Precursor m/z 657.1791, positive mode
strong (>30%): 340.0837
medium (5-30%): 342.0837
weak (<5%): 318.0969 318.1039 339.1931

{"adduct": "[2M+Na]+", "formula": "C14H15N5O2S", "instrument": "Bruker timsTOF Pro 2", "collision_energy": "40 eV", "ccs": "255.9"}
